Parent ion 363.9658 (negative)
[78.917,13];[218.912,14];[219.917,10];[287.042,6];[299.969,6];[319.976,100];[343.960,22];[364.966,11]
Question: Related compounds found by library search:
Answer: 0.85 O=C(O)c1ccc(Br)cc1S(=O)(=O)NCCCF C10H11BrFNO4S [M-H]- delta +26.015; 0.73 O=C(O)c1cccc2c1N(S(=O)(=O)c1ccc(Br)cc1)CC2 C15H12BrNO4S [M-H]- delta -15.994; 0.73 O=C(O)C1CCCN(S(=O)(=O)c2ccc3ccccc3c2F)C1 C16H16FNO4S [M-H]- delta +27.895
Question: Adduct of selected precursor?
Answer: [M-H]-
Question: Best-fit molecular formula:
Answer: C12H13BrFNO4S
Question: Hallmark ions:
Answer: 78.917 = bromide
Question: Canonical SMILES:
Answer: O=C(O)C1CCCN(S(=O)(=O)c2ccc(Br)cc2F)C1
Question: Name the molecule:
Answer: 1-(4-bromo-2-fluorobenzenesulfonyl)piperidine-3-carboxylic acid
Question: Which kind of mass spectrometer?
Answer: Bruker timsTOF Pro 2
Question: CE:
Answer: 20/40/60 eV combined
Question: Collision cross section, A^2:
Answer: 175.5
